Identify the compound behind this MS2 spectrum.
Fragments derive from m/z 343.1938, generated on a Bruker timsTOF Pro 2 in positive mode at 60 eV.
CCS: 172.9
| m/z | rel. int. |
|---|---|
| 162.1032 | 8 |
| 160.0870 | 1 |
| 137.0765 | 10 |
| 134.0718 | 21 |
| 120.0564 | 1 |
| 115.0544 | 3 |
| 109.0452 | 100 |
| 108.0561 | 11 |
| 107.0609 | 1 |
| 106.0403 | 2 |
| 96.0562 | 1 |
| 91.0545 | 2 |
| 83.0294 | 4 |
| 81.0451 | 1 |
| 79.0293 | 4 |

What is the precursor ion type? [M+H]+. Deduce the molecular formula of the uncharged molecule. C19H23FN4O. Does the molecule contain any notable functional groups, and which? amide, aniline nitrogen, benzene ring, piperidine, pyrimidine, aryl fluoride. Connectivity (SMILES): C1(NC(=O)C(C)(C)c2ccccc2F)CCCN(c2ncccn2)C1.
